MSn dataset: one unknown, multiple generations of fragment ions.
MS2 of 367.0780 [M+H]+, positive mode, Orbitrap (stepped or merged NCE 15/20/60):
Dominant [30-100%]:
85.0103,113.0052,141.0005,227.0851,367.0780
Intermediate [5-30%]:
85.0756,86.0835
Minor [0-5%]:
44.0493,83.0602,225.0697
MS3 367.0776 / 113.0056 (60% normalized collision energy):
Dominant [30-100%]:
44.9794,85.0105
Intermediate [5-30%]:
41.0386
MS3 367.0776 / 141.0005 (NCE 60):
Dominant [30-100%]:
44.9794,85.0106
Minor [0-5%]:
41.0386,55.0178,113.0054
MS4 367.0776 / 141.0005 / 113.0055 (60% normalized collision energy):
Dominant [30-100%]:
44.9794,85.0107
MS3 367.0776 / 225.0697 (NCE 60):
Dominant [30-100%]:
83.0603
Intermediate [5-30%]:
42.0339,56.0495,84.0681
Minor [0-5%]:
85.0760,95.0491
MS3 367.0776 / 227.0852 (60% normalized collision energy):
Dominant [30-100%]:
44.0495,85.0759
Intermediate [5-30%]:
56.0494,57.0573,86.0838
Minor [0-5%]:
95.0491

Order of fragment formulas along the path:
C16H19N2O4S2+, minus C11H14N2O3S gives C5H5OS+
C16H19N2O4S2+, minus C10H14N2O2S gives C6H5O2S+, minus CO gives C5H5OS+
C16H19N2O4S2+, minus C6H6O2S gives C10H13N2O2S+
C16H19N2O4S2+, minus C6H4O2S gives C10H15N2O2S+
formula: C16H18N2O4S2
smiles: O=C(O)C(c1ccsc1)N1CCN(S(=O)(=O)c2ccccc2)CC1
